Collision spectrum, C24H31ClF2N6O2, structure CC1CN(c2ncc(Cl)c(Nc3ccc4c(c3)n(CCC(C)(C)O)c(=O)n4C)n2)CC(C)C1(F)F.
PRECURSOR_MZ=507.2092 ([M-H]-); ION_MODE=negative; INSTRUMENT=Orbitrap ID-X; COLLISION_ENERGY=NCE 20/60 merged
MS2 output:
TALL	507.2068 [C24H30ClF2N6O2-]
MEDIUM	492.1833 [C23H27ClF2N6O2-]; 421.1340; 401.1279; 369.1261
SHORT	419.1182; 406.1108; 405.1028; 384.1496; 383.1417; 370.1340
